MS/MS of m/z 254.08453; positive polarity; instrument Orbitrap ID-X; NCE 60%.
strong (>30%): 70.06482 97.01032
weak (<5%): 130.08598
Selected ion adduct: [M+H]+. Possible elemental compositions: C12H15NO3S (0.0 ppm), C7H16ClN5OS (+3.3 ppm), C13H8FN5 (+3.5 ppm), C12H13ClFN3 (-3.8 ppm), C9H13F2NO5 (+4.2 ppm); 9 CHNOPSFCl formulas within 5 ppm. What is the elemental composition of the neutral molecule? C12H15NO3S. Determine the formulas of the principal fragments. 97.01032 C5H5S+; 70.06482 C4H8N+. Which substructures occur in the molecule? carboxylic acid; amide; pyrrolidine; thiophene. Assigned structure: c1sccc1CC(=O)N1CCCC1CC(=O)O.
